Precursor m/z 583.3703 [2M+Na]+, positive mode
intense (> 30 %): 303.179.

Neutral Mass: 280.1899
Formula: C14H24N4O2
Fragments: 303.179 C14H24N4NaO2+
Instrument: Bruker timsTOF Pro 2
Collision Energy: stepped 20/40/60 eV
Ccs: 234.0
